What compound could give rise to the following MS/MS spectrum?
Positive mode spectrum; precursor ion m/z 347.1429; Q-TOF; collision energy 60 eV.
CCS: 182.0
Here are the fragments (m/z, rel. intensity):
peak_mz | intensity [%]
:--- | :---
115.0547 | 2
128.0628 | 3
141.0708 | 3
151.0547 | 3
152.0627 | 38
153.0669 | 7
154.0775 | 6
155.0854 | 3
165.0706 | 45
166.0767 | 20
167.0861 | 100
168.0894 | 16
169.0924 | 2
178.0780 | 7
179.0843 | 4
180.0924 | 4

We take [M+H]+, so the intact neutral weighs 347.1429 - 1.0073 = 346.1356 Da.
10 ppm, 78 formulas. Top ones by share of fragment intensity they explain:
C16H16F2N6O +0.7 ppm, 97%
C18H22N2O3S +1.5 ppm, 100%
C13H17F3N6O2 -2.6 ppm, 99%
C14H21F2N4O2P -4.0 ppm, 99%
C12H23N6O2PS +4.5 ppm, 99%
The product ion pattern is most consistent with C18H22N2O3S (mass error +1.5 ppm, RDBE 9).
Going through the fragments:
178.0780 C14H10+, loss of C4H13N2O3S
167.0861 C13H11+, loss of C5H12N2O3S
165.0706 C13H9+, loss of C5H14N2O3S
155.0854 C12H11+, loss of C6H12N2O3S
154.0775 C12H10+, loss of C6H13N2O3S
152.0627 C12H8+, loss of C6H15N2O3S
Cleavage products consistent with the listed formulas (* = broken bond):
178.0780 *C(*)Cc1ccc(-c2ccccc2)cc1
167.0861 *Cc1ccc(-c2ccccc2)cc1
165.0706 *Cc1ccc(-c2ccccc2)cc1
155.0854 *c1ccc(-c2ccccc2)cc1
Compound: c1(-c2ccc(CC(C)NC(=O)CS(=O)(=O)NC)cc2)ccccc1; Formula: C18H22N2O3S
